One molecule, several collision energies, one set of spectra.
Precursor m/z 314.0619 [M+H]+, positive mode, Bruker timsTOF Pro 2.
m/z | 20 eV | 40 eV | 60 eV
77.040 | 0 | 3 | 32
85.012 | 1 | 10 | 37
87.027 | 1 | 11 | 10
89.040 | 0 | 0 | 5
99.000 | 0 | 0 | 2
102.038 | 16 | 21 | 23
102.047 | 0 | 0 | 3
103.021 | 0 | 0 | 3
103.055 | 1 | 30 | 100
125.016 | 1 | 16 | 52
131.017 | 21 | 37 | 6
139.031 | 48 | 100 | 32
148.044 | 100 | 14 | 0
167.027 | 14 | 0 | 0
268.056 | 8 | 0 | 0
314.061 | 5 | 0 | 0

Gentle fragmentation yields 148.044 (C5H10NO2S+) as the main ion, while stronger fragmentation makes 103.055 (C8H7+) the main ion.
- What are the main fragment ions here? 167.027 C9H8ClO+, 148.044 C5H10NO2S+, 139.031 C8H8Cl+, 131.017 C5H7O2S+, 125.016 C7H6Cl+, 103.055 C8H7+, 102.038 C4H8NS+, 87.027 C4H7S+
- What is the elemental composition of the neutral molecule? C14H16ClNO3S
- Structure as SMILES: O=C(CCc1ccccc1Cl)NC1(C(=O)O)CCSC1
